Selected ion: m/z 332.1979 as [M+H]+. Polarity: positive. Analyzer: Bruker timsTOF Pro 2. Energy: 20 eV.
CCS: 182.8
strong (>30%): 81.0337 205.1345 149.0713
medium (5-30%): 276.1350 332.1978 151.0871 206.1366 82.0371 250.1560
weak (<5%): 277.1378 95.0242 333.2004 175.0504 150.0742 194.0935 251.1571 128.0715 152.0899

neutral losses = C4H8 (butene) to 276.1350
formula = C18H25N3O3
rdbe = 8
groups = amide; furan; pyrazole
smiles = CC(C)(C)n1cc(C(=O)N(Cc2ccco2)CC2CCCO2)cn1
name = 1-tert-butyl-N-[(furan-2-yl)methyl]-N-[(oxolan-2-yl)methyl]-1H-pyrazole-4-carboxamide
